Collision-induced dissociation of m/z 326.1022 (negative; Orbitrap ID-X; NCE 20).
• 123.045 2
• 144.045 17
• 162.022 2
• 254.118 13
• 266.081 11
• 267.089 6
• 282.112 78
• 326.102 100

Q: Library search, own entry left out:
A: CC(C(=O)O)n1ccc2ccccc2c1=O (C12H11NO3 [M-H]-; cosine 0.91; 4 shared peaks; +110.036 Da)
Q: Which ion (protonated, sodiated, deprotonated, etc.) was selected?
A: [M-H]-
Q: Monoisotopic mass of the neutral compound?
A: 327.1107
Q: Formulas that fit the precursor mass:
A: C9H16F3N7OS (+1.7 ppm), C12H22ClNO7 (+3.0 ppm), C18H17NO5 (-3.7 ppm); 28 CHNOPSFCl formulas within 5 ppm
Q: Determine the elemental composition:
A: C18H17NO5
Q: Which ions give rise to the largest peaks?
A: 282.112 C17H16NO3-, 267.089 C16H13NO3-, 266.081 C16H12NO3-, 254.118 C16H16NO2-, 144.045 C9H6NO-
Q: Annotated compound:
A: tranilast
Q: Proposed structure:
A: COc1ccc(C=CC(=O)Nc2ccccc2C(=O)O)cc1OC
